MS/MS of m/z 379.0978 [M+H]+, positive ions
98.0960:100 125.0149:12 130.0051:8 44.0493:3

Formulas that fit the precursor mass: C19H20Cl2N2O2 (+0.9 ppm), C23H19FS2 (-1.8 ppm), C10H18F3N4O6P (-2.9 ppm); 79 CHNOPSFCl formulas within 5 ppm. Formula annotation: C19H20Cl2N2O2. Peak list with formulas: 130.0051 C5H5ClNO+; 125.0149 C7H6Cl+; 98.0960 C6H12N+. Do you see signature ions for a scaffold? 125.0149 = chlorobenzyl. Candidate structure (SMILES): c1(Cl)ccccc1CC(=O)N1CCC(COc2ccncc2Cl)CC1. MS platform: Orbitrap ID-X. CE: NCE 60%.
